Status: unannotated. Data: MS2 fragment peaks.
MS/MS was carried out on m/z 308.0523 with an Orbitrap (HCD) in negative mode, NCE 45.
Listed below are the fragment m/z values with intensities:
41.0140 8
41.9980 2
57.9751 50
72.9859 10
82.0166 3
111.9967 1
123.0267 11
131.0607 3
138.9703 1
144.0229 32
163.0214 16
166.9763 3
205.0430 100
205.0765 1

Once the [M-H]- adduct is accounted for, M = 308.0523 + 1.0073 = 309.0596 Da.
Within 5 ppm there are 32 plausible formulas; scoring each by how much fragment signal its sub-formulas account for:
C10H13F2N3O4S +0.3 ppm, 99%
C13H15N3O2S2 -3.2 ppm, 98%
C10H17Cl2N5S +4.5 ppm, 99%
Fragment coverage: C13H15N3O2S2 equals C10H17Cl2N5S. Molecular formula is C13H15N3O2S2 (-3.2 ppm, RDBE 8).
Assigned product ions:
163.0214 C9H7OS-, loss of C4H7N3OS
144.0229 C4H6N3OS-, loss of C9H8OS
123.0267 C7H7S-, loss of C6H7N3O2S
57.9751 CNS-, loss of C12H14N2O2S
Matched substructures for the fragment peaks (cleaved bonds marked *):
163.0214 *C(=O)CSc1ccc(C)cc1
144.0229 *Nc1nnc(COC)s1
123.0267 *Sc1ccc(C)cc1
Output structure O=C(CSc1ccc(C)cc1)Nc1nnc(COC)s1, formula C13H15N3O2S2.
Alternative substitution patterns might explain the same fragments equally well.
